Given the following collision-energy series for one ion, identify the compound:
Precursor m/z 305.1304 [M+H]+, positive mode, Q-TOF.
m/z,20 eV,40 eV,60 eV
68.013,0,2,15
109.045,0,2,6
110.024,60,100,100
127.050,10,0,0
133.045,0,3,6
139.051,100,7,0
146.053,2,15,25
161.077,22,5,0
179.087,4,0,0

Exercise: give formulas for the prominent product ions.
161.077 C11H10F+, 146.053 C10H7F+, 127.050 C5H7N2O2+, 110.024 C5H4NO2+, 68.013 C3H2NO+
Deduce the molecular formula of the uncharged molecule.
C16H17FN2O3
Report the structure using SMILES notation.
Cc1ocnc1C(=O)NCC1CCOC1c1ccc(F)cc1
